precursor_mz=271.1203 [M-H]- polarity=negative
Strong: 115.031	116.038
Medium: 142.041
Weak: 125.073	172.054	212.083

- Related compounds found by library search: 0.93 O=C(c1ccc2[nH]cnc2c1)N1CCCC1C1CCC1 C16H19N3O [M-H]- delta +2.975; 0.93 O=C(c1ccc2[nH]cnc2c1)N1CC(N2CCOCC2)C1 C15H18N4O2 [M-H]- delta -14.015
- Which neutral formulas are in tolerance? C14H16N4O2 (+0.9 ppm), C8H22Cl2N6 (-2.7 ppm), C9H16F4N4O (+5.7 ppm), C9H22FN2O4P (-9.4 ppm); 21 CHNOPSFCl formulas within 10 ppm
- Write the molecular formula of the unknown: C14H16N4O2
- Which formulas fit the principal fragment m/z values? 142.041 C8H4N3-; 116.038 C7H4N2-; 115.031 C7H3N2-
- Putative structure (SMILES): CC(=O)NC1CCN(C(=O)c2ccc3nc[nH]c3c2)C1
- MS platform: Bruker timsTOF Pro 2
- Which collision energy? 60 eV
- Collision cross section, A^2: 166.9
